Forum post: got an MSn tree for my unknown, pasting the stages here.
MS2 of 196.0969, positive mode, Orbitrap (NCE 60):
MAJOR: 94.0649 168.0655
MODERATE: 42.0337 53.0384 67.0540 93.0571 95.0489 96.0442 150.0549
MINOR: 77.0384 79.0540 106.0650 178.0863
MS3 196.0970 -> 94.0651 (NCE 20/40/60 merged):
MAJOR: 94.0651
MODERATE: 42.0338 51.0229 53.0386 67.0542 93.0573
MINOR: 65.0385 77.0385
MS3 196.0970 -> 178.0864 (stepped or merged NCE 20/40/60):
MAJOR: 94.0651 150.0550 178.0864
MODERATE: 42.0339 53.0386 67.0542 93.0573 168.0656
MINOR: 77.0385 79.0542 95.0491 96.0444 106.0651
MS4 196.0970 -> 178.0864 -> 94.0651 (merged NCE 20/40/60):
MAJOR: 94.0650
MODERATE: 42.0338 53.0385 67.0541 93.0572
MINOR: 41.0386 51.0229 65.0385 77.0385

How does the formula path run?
C10H14NO3+ -(C4H6O3)-> C6H8N+
C10H14NO3+ -(H2O)-> C10H12NO2+ -(C4H4O2)-> C6H8N+
adduct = [M+H]+
formula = C10H13NO3
smiles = CCn1c(C)cc(C)c(C(=O)O)c1=O
